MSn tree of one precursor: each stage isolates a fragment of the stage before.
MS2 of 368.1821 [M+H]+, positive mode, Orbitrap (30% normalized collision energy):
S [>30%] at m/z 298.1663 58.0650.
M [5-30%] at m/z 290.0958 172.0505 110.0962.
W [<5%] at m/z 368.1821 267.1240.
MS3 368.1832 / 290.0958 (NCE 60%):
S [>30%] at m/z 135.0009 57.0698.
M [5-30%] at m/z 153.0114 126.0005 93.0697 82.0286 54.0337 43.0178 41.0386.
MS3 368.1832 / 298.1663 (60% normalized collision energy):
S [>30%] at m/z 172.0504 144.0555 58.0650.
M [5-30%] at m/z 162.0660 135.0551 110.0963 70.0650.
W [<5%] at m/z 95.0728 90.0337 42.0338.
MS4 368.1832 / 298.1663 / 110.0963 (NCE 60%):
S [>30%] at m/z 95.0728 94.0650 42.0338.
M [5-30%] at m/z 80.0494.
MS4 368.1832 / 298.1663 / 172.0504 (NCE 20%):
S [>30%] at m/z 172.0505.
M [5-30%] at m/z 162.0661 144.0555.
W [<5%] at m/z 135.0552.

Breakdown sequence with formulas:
C18H22N7O2+, minus C2H2N2O gives C16H20N5O+, minus C9H8N4O gives C7H12N+
C18H22N7O2+, minus C2H2N2O gives C16H20N5O+, minus C7H14N2 gives C9H6N3O+
formula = C18H21N7O2
smiles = O=C(NCC1CCCN(Cc2ncon2)C1)c1cccc(-n2cncn2)c1
